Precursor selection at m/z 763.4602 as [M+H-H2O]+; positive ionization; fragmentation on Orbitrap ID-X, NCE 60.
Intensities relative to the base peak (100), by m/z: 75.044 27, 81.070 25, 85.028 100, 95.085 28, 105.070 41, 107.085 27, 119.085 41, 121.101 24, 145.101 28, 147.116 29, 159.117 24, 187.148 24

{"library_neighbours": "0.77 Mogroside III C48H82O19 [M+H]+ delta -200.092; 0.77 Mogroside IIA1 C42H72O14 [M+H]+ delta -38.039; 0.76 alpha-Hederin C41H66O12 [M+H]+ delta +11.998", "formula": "C42H68O13", "np_class": "Terpenoids; Triterpenoids", "groups": "alcohol; glycoside", "smiles": "CC1OC(OC2CCC3(C)C(CCC4(C)C3C=CC3=C5CC(C)(C)CCC5(CO)C(O)CC34C)C2(C)CO)C(O)C(OC2OC(CO)C(O)C(O)C2O)C1O", "name": "saikosaponin B", "main_family": "Apiaceae"}
